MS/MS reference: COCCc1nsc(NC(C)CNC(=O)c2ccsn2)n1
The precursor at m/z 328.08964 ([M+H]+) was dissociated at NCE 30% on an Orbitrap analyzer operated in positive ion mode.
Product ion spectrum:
- big peaks (over 30%): 169.04304 [C7H9N2OS+]
- mid-size peaks (5 to 30%): 160.05383 [C5H10N3OS+],111.98518 [C4H2NOS+],310.07915 [C12H16N5OS2+],151.03239 [C7H7N2S+],129.99573,128.02765 [C4H6N3S+],328.08966 [C12H18N5O2S2+],200.08521 [C8H14N3OS+]
- small peaks (up to 5%): 168.05902 [C7H10N3S+]
